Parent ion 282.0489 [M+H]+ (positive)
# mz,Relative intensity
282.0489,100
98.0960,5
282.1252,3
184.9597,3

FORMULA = C13H16BrNO
FRAGMENTS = 98.0960 C6H12N+
RDBE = 6
SMILES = Brc1ccc2c(c1)CCC1(CCNCC1)O2
INSTRUMENT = Orbitrap ID-X
COLLISION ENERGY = NCE 20%
